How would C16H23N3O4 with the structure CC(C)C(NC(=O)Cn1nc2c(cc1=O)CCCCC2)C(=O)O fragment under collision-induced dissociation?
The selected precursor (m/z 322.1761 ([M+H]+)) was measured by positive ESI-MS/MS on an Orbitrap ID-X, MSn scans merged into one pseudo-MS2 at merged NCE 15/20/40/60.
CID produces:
177.102/100 [C10H13N2O+],205.097/74 [C11H13N2O2+],149.107/20 [C9H13N2+],134.060/7 [C8H8NO+],148.076/6 [C9H10NO+],120.081/6,79.054/6,91.054/6,80.049/5 [C5H6N+],95.060/5 [C5H7N2+],322.176/5 [C16H24N3O4+],93.057/4 [C6H7N+],107.060/4 [C6H7N2+],106.065/4,149.084/3 [C9H11NO+],93.070/3,105.070/3,134.073/3,121.076/3 [C7H9N2+],81.045/2 [C4H5N2+]
